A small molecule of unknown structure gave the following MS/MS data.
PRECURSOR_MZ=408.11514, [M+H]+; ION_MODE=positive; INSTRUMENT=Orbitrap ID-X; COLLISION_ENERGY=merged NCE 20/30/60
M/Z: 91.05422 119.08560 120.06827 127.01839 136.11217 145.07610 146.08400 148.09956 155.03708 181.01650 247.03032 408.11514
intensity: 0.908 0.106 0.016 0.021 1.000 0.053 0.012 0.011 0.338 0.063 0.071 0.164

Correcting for [M+H]+, the parent compound comes out at 408.11514 - 1.0073 = 407.1079 Da.
Got 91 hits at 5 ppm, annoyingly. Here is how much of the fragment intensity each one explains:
C19H20Cl2FN5 -0.3 ppm, 100%
C12H22ClN9OS2 +0.3 ppm, 100%
C11H22N9O2PS2 +0.8 ppm, 100%
C13H17F3N7O3P -1.0 ppm, 100%
C19H22ClN3O3S +2.0 ppm, 100%
Product-ion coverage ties C19H22ClN3O3S with C19H20Cl2FN5; formula assigned as C19H22ClN3O3S (+2.0 ppm, RDBE 10).
Explained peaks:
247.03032 C9H12ClN2O2S+, loss of C10H11NO
181.01650 C8H6ClN2O+, loss of C11H17NO2S
155.03708 C7H8ClN2+, loss of C12H15NO3S
145.07610 C9H9N2+, loss of C10H14ClNO3S
136.11217 C9H14N+, loss of C10H9ClN2O3S
119.08560 C9H11+, loss of C10H12ClN3O3S
91.05422 C7H7+, loss of C12H16ClN3O3S; benzyl/tropylium
Fragment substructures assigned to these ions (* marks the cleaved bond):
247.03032 *Nc1ccc(Cl)c(N2CCCS2(=O)=O)c1
181.01650 *CNC(=O)Nc1ccc(Cl)c(*)c1
136.11217 *NCCCc1ccccc1
119.08560 *CCCc1ccccc1
The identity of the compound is O=C(NCCCc1ccccc1)Nc1ccc(Cl)c(N2CCCS2(=O)=O)c1, formula C19H22ClN3O3S.
